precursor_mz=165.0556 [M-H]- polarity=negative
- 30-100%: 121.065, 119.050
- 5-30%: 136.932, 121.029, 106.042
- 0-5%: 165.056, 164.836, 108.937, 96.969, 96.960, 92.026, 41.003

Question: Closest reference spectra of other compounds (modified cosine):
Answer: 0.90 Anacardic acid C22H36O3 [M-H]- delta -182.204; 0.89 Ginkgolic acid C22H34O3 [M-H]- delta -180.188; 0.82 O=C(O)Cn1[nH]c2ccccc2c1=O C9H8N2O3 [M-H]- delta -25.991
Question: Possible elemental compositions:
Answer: C7H12F2S (+0.6 ppm), C9H10O3 (-0.7 ppm), C4H11ClN4O (+4.4 ppm)
Question: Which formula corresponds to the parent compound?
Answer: C9H10O3
Question: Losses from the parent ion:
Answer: CO2 (carbon dioxide) to 121.065, CH2O2 (formic acid (or H2O + CO)) to 119.050
Question: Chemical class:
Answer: Phenylpropanoids and polyketides > Phenylpropanoic acids
Question: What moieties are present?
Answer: carboxylic acid, phenol, benzene ring
Question: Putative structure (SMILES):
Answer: O=C(O)CCc1cccc(O)c1
Question: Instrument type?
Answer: Orbitrap ID-X
Question: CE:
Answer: NCE 30%
